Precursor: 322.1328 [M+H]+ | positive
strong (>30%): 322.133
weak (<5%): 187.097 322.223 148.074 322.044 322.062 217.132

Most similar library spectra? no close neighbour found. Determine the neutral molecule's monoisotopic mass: 321.1259. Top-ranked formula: C14H19N5O2S. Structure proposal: c1(N2CCC(N(C)S(=O)(=O)C3CC3)C2)ncnc2[nH]ccc12. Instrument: Orbitrap ID-X. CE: NCE 20.
